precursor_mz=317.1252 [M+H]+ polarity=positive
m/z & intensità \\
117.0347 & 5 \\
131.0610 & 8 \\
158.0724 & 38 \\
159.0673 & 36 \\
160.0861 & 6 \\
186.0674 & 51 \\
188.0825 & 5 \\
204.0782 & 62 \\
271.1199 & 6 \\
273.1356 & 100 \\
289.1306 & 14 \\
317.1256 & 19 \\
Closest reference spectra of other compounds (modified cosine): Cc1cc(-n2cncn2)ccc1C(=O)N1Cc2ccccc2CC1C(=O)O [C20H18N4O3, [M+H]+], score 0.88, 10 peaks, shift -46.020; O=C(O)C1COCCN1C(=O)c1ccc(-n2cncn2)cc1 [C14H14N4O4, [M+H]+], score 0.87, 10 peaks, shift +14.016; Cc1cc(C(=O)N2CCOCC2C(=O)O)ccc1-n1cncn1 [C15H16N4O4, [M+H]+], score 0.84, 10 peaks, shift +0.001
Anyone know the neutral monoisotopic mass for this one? 316.1172
Formula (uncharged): C15H16N4O4
Best-matching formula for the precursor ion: C15H17N4O4+
What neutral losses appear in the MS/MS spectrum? CO2 (carbon dioxide) to 273.1356
Proposed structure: N1(C(=O)c2ccc(-n3cncn3)cc2C)CCOCC1C(=O)O
Instrument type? Bruker timsTOF Pro 2
CE: 40 eV
CCS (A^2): 183.0
